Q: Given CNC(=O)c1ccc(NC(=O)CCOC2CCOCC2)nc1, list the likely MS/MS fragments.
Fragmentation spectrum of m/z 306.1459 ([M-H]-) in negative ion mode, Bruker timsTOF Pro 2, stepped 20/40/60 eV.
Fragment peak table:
93.046/17,147.055/2,150.067/13,204.078/100,306.147/61
